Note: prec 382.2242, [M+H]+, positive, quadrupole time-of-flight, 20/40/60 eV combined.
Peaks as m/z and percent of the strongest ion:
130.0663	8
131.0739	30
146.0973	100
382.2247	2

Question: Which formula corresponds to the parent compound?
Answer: C21H27N5O2
Question: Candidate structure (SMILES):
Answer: CC1(C)Nc2ccccc2C1NC(=O)c1cc2n(n1)CC1(CCNCC1)OC2
